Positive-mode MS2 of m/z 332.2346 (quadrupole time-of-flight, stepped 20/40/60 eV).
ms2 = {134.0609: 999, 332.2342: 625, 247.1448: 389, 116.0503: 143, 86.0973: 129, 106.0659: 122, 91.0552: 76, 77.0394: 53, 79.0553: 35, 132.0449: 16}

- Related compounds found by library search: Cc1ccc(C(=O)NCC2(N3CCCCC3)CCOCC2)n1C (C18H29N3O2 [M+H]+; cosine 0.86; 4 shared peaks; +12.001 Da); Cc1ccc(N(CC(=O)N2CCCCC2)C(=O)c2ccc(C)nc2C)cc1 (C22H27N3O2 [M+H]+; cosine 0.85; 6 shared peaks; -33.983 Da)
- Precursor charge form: [M+H]+
- Neutral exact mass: 331.2260
- Formulas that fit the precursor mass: C19H29N3O2 (+4.1 ppm), C14H30ClN7 (+6.6 ppm), C14H27F2N7 (-6.9 ppm), C14H29F4N3O (+8.0 ppm), C24H29N (-8.1 ppm); 13 CHNOPSFCl formulas within 10 ppm
- Elemental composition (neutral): C19H29N3O2
- List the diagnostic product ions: 77.0394 = phenyl
- What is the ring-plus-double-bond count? 7
- Candidate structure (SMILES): CNc1ccccc1C(=O)NCC1(N2CCCCC2)CCOCC1
